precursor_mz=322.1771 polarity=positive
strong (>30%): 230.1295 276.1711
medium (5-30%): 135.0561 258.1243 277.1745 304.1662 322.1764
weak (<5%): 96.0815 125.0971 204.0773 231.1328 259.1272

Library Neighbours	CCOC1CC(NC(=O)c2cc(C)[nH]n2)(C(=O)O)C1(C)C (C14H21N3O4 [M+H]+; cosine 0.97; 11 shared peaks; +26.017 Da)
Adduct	[M+H]+
Candidate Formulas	C16H23N3O4 (+3.0 ppm), C16H24ClN5 (-6.8 ppm), C11H23F4N3O3 (+7.1 ppm), C21H23NO2 (-9.5 ppm); 27 CHNOPSFCl formulas within 10 ppm
Formula	C16H23N3O4
Neutral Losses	H2O (water) to 304.1662, CH2O2 (formic acid (or H2O + CO)) to 276.1711
Smiles	CCOC1CC(NC(=O)c2cc(C3CC3)[nH]n2)(C(=O)O)C1(C)C
Instrument	Bruker timsTOF Pro 2
Collision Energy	20 eV
Ccs	177.5
